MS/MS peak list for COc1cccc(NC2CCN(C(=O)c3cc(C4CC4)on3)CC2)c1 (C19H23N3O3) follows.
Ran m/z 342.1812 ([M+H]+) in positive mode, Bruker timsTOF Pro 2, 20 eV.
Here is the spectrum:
{"peaks": [[69.034,31,"C4H5O+"],[84.081,270,"C5H10N+"],[110.060,160,"C6H8NO+"],[124.076,159,"C7H10NO+"],[136.040,36,"C7H6NO2+"],[136.076,299,"C8H10NO+"],[153.066,68,"C7H9N2O2+"],[165.066,546,"C8H9N2O2+"],[191.119,49,"C11H15N2O+"],[219.113,999,"C12H15N2O2+"],[259.107,38],[342.182,868,"C19H24N3O3+"]]}
CCS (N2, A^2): 184.8
